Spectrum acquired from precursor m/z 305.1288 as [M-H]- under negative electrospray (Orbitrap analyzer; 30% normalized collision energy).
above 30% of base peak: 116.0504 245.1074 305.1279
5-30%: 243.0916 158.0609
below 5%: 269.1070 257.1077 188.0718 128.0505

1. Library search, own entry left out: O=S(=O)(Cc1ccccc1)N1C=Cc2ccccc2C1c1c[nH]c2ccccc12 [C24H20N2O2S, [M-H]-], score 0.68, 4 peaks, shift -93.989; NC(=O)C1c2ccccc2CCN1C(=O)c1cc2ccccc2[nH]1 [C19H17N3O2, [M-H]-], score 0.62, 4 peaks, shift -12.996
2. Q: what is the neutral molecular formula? C19H18N2O2
3. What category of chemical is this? Indoles
4. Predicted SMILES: OCC(O)C(c1c[nH]c2ccccc12)c1c[nH]c2ccccc12
5. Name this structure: Fusarindole B
